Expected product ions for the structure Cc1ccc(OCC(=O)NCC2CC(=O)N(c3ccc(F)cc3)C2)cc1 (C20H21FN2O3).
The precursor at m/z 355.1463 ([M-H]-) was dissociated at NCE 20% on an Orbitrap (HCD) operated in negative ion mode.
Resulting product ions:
30-100%	297.141 [C18H18FN2O-] 355.146 [C20H20FN2O3-]
5-30%	164.071 [C9H10NO2-] 188.083 188.999
0-5%	218.063 [C12H9FNO2-]
